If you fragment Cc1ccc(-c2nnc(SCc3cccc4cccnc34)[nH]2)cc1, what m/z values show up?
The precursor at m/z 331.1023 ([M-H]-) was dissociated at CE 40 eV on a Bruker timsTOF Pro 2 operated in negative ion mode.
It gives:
BIG PEAKS [>30%]: m/z 161.031, 189.037 [C9H7N3S-]
MID-SIZE PEAKS [5-30%]: m/z 116.051
